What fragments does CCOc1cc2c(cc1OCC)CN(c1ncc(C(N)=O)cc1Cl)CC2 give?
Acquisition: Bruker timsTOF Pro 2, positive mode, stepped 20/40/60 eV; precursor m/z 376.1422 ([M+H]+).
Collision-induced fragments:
<pre>
91.0547, 13%
103.0547, 21%
119.0494, 7%
121.0652, 14%
131.0497, 23%
137.0604, 19%
148.0522, 19%
149.0599, 23%
155.0011, 7%
165.0918, 10%
172.0279, 11%
176.0834, 11%
177.0911, 14%
184.0278, 16%
205.1228, 12%
376.1431, 100%
</pre>
CCS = 194.8
